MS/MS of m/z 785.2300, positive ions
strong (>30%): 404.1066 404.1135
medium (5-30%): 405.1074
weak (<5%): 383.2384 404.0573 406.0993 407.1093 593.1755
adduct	[2M+Na]+
neutral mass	381.1210
formula	C19H21F2NO3S
rdbe	9
instrument	Bruker timsTOF Pro 2
collision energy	20 eV
ccs	278.5
